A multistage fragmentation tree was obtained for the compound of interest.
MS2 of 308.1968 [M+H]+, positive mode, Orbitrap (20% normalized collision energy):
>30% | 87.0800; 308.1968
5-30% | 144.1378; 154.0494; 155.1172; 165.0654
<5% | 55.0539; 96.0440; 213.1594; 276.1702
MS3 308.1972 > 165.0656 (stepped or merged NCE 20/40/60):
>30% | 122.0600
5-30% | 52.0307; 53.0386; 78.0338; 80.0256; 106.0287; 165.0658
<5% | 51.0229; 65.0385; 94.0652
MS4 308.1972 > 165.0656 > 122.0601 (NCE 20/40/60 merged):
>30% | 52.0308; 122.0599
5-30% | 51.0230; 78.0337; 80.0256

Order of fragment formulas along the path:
C16H26N3O3+ -(C8H17NO)-> C8H9N2O2+ -(CHNO)-> C7H8NO+
Formula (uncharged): C16H25N3O3
Translate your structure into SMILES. c1(C2CC2)nc(C2CCCN(C(=O)C(C)(C)COC)C2)no1
